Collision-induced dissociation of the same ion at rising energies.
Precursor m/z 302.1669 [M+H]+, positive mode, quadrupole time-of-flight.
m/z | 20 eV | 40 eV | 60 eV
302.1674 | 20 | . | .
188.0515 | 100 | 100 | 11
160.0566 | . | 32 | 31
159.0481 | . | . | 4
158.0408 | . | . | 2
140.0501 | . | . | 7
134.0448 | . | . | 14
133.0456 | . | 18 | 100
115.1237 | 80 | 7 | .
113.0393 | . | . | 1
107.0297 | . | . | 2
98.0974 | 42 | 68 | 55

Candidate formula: C17H20FN3O
Identify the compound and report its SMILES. NCC1CCN(C(=O)c2c[nH]cc2-c2ccc(F)cc2)CC1
